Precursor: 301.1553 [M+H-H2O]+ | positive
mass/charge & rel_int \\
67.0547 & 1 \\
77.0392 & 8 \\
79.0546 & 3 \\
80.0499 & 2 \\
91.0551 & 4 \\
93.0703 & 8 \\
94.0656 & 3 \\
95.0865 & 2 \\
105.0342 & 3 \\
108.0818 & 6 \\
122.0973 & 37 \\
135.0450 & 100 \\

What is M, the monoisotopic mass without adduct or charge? 318.1580. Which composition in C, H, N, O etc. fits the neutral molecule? C17H22N2O4. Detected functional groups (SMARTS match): amide; alcohol; tertiary amine; benzene ring; pyrrolidine. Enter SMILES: C1CC1C1(O)CCN(CC(=O)NCc2ccc3c(c2)OCO3)C1. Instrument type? Bruker timsTOF Pro 2. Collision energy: 40 eV. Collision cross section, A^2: 178.6.
